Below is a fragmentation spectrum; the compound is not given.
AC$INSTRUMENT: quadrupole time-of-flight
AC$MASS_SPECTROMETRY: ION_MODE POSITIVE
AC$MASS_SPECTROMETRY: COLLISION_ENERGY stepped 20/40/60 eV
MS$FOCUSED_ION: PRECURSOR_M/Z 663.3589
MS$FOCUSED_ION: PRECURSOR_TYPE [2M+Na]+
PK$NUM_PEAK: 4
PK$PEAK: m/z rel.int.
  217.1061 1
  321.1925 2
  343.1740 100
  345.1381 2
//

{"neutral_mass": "320.1848", "precursor_ion": "C32H48N8NaO6+", "formula": "C16H24N4O3", "groups": "amide, alcohol, piperidine", "smiles": "O=C(NC1CCCN(c2ncc[nH]c2=O)C1)C1(O)CCCCC1", "name": "1-hydroxy-N-[1-(3-oxo-3,4-dihydropyrazin-2-yl)piperidin-3-yl]cyclohexane-1-carboxamide"}
